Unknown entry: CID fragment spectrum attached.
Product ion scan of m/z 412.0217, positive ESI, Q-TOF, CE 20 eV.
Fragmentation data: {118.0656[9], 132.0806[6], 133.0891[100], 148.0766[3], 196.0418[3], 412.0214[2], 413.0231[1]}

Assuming [M+H]+, subtracting the adduct gives 412.0217 - 1.0073 = 411.0144 Da for the neutral.
The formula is C17H18BrNO4S (+1.1 ppm, RDBE 9).
Going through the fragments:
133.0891 C9H11N+, loss of C8H8BrO4S
132.0806 C9H10N+, loss of C8H9BrO4S
118.0656 C8H8N+, loss of C9H11BrO4S
The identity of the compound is COc1cc(S(=O)(=O)N2c3ccccc3CC2C)c(OC)cc1Br, formula C17H18BrNO4S.
Spatial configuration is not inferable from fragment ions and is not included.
